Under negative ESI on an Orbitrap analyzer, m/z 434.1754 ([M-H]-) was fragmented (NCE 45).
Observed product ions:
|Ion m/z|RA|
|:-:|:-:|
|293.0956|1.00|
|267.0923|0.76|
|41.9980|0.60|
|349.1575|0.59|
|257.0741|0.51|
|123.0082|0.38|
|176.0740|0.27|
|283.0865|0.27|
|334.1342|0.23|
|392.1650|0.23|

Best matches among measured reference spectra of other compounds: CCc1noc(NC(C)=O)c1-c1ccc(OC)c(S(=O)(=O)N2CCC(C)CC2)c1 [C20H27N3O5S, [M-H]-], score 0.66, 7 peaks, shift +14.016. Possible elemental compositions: C21H29N3O5S (-0.3 ppm), C27H27F2NS (-1.3 ppm), C21H27ClFN5O2 (-2.4 ppm), C17H22F5N7O (+4.8 ppm); 79 CHNOPSFCl formulas within 5 ppm. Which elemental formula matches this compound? C21H29N3O5S. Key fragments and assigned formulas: 392.1650 C19H26N3O4S-; 349.1575 C18H25N2O3S-; 334.1342 C17H22N2O3S-; 293.0956 C14H17N2O3S-; 41.9980 CNO-. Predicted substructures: amide; methoxy; sulfonamide; benzene ring. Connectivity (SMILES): CCc1noc(NC(C)=O)c1-c1ccc(OC)c(S(=O)(=O)NC2CCCCCC2)c1. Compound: N-{4-[3-(CYCLOHEPTYLSULFAMOYL)-4-METHOXYPHENYL]-3-ETHYL-1,2-OXAZOL-5-YL}ACETAMIDE.
